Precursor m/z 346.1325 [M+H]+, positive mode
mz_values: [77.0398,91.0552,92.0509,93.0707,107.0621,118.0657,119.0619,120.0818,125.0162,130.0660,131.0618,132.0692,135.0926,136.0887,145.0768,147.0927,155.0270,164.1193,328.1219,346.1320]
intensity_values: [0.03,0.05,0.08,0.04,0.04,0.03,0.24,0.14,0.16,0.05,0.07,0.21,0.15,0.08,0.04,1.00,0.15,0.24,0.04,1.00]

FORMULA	C18H20ClN3O2
SMILES	COc1ccc(Cl)cc1CC(=O)N1CCc2nc[nH]c2C12CCC2
INSTRUMENT	Bruker timsTOF Pro 2
COLLISION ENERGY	stepped 20/40/60 eV
CCS	176.0
